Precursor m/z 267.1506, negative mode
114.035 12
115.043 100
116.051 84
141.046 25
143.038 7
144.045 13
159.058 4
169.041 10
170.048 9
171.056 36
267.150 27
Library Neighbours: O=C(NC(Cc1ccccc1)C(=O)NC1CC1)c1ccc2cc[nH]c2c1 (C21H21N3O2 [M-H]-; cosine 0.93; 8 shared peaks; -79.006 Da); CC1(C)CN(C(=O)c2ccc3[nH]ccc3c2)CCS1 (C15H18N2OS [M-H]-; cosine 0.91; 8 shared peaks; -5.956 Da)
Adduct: [M-H]-
Formula: C17H20N2O
Fragments: 171.056 C10H7N2O-; 170.048 C10H6N2O-; 169.041 C10H5N2O-; 144.045 C9H6NO-; 141.046 C9H5N2-; 116.051 C8H6N-; 115.043 C8H5N-; 114.035 C8H4N-
Smiles: O=C(NC1CC12CCCCC2)c1ccc2cc[nH]c2c1
Name: N-{spiro[2.5]octan-1-yl}-1H-indole-6-carboxamide
Instrument: Bruker timsTOF Pro 2
Collision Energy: 40 eV
Ccs: 172.6
